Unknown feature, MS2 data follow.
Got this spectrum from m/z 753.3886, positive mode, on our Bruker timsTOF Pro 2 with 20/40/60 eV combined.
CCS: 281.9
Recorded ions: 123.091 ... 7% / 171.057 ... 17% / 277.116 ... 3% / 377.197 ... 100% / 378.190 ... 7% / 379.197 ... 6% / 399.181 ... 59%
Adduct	[2M+H]+
Formula	C22H24N4O2
Smiles	CCN(CC)C(=O)Cc1ccc(NC(=O)c2ccn(-c3ccccc3)n2)cc1
